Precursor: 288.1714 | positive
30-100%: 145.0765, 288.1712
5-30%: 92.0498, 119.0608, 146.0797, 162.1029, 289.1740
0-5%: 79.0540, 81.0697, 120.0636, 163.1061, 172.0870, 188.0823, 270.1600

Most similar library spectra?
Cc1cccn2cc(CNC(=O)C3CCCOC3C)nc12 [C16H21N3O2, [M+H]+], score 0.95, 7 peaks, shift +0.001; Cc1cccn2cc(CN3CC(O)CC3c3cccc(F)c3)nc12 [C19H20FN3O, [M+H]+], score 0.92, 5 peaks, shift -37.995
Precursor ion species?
[M+H]+
Elemental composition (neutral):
C16H21N3O2
MS2 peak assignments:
162.1029 C9H12N3+, 145.0765 C9H9N2+, 119.0608 C7H7N2+
Best-matching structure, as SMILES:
Cc1cccn2cc(CNC(=O)C(C)(O)C3CCC3)nc12
MS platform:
Bruker timsTOF Pro 2
Collision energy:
stepped 20/40/60 eV
CCS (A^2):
168.5
